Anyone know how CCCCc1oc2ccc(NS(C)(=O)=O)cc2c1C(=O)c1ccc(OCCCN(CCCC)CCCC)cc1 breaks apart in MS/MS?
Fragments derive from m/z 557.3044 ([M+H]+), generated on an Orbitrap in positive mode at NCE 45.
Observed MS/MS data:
58.0651 276
86.0965 35 C5H12N+
100.1121 999 C6H14N+
114.1278 79 C7H16N+
128.1436 45 C8H18N+
142.1593 303 C9H20N+
170.1908 100 C11H24N+
294.0809 45 C14H16NO4S+
435.2674 32
557.3092 22
